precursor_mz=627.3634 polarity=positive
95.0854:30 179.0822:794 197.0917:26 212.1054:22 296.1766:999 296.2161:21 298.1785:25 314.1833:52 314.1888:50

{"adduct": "[2M+H]+", "formula": "C18H23N3O2", "precursor_ion": "C36H47N6O4+", "smiles": "CCc1cc(NC(=O)c2c(CC)c(CC)n[nH]c2=O)ccc1C", "name": "5,6-diethyl-N-(3-ethyl-4-methylphenyl)-3-oxo-2,3-dihydropyridazine-4-carboxamide", "instrument": "Bruker timsTOF Pro 2", "collision_energy": "60 eV", "ccs": "246.0"}
